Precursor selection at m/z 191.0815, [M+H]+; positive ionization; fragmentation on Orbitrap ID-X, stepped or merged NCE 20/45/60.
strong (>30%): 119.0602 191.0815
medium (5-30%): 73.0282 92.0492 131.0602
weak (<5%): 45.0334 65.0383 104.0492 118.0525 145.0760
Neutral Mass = 190.0742
Formula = C10H10N2O2
Fragments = 145.0760 C9H9N2+, 131.0602 C8H7N2+, 119.0602 C7H7N2+, 73.0282 C3H5O2+, 45.0334 C2H5O+
Smiles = O=C(O)CCn1cnc2ccccc21
